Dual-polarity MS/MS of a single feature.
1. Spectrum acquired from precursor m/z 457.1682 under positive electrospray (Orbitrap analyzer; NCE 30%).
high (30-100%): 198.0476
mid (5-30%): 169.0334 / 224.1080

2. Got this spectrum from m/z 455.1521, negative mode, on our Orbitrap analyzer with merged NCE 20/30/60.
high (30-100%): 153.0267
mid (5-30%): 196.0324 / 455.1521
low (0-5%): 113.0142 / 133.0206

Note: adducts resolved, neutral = 456.1609 from 457.1682 as [M+H]+, 456.1594 from 455.1521 as [M-H]-.
{"formula": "C23H22F2N4O4", "fragments": "from the [M+H]+ precursor, 198.0476 C8H6F2N3O+", "class": "Benzene and substituted derivatives / Anilides", "smiles": "O=C(O)CC1CCC(c2ccc(NC(=O)c3nnc(Nc4ccc(F)c(F)c4)o3)cc2)CC1"}
